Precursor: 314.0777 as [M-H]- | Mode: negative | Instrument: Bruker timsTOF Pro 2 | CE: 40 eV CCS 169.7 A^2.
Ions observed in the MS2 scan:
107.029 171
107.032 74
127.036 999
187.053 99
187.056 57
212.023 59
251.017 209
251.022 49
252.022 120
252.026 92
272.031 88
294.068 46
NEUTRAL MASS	315.0853
PRECURSOR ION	C13H14F2N3O2S-
FORMULA	C13H15F2N3O2S
GROUPS	aniline nitrogen, sulfonamide, benzene ring, pyrazole, aryl fluoride
SMILES	Cc1cc(S(=O)(=O)Nc2ccn(C(C)C)n2)c(F)cc1F
